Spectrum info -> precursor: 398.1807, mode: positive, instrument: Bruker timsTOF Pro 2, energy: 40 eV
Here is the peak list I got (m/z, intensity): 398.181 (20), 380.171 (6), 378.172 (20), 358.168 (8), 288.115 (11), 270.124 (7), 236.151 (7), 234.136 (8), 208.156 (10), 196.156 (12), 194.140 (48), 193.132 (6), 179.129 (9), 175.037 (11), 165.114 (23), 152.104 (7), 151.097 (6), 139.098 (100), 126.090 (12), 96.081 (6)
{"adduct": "[M+H]+", "neutral_losses": "FH (hydrogen fluoride) to 378.172", "formula": "C18H22F3N5O2", "smiles": "CN(C)c1n[nH]c(C2CCN(C(=O)COc3cccc(C(F)(F)F)c3)CC2)n1", "name": "1-{4-[3-(dimethylamino)-1H-1,2,4-triazol-5-yl]piperidin-1-yl}-2-[3-(trifluoromethyl)phenoxy]ethan-1-one"}
